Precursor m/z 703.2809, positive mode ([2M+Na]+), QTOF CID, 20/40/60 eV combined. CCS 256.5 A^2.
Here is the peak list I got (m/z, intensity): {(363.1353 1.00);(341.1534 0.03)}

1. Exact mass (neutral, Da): 340.1457
2. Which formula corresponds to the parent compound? C16H24N2O4S
